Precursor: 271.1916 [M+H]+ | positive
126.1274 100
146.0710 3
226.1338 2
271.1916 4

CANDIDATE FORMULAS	C16H22N4 (-0.5 ppm), C15H26O4 (+4.5 ppm), C13H23FN4O (-4.7 ppm)
FORMULA	C16H22N4
SMILES	CCN1CCC(CNc2ncnc3ccccc23)CC1
INSTRUMENT	Orbitrap ID-X
COLLISION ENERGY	NCE 30%
